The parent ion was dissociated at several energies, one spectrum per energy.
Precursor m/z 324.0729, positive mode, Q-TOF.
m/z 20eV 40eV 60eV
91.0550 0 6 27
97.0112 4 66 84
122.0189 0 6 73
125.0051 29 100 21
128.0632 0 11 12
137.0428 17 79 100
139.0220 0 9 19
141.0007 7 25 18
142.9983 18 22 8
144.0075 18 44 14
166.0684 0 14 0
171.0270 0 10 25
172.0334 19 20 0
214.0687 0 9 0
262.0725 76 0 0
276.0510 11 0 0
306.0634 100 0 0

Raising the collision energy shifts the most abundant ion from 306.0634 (C15H16NO2S2+) to 137.0428 (C8H9S+).
Question: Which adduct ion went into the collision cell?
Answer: [M+H]+
Question: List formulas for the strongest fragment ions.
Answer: 306.0634 C15H16NO2S2+, 276.0510 C14H14NOS2+, 262.0725 C14H16NS2+, 166.0684 C9H12NS+, 141.0007 C6H5O2S+, 139.0220 C7H7OS+, 137.0428 C8H9S+, 125.0051 C6H5OS+
Question: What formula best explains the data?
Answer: C15H17NO3S2
Question: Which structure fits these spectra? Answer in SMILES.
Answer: CN(Cc1ccc(S(C)=O)cc1)Cc1csc(C(=O)O)c1
